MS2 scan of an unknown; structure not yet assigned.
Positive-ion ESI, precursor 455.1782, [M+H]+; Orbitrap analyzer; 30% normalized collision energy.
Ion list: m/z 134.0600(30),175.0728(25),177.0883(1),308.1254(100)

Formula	C20H22N8O5
Groups	carboxylic acid, amide, aniline nitrogen, benzene ring, pyrimidine
Smiles	CN(Cc1cnc2nc(N)nc(N)c2n1)c1ccc(C(=O)NC(CCC(=O)O)C(=O)O)cc1
Name	methotrexate
